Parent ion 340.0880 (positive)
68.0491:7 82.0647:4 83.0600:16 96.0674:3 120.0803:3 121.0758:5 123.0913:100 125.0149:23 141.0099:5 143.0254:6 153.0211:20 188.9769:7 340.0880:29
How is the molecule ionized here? [M+H]+
Neutral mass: 339.0808
Formulas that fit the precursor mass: C13H11F6N3O (+0.3 ppm), C15H18ClN3O2S (-0.3 ppm), C8H21Cl2FN5O2P (+3.9 ppm), C14H7F2N9 (+4.4 ppm); 47 CHNOPSFCl formulas within 5 ppm
Write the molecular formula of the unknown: C15H18ClN3O2S
Identify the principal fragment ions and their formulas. 188.9769 C7H6ClO2S+; 125.0149 C7H6Cl+; 123.0913 C7H11N2+; 121.0758 C7H9N2+; 120.0803 C8H10N+; 83.0600 C4H7N2+; 68.0491 C4H6N+
Any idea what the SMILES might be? Cc1c(Cl)cccc1S(=O)(=O)N1CC(Cn2ccnc2C)C1
Which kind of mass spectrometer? Orbitrap ID-X
Energy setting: NCE 45%
